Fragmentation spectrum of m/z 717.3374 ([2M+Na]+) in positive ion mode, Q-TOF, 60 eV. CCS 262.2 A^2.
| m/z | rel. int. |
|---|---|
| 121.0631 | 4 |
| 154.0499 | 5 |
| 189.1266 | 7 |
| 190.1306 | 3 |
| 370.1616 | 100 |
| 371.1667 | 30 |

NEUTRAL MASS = 347.1733
FORMULA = C19H25NO5
FRAGMENTS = 370.1616 C19H25NNaO5+; 189.1266 C13H17O+; 154.0499 C7H8NO3+
SMILES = C1C(C(=O)O)OCCN1C(=O)C1(c2ccc(OC)cc2)CCCCC1
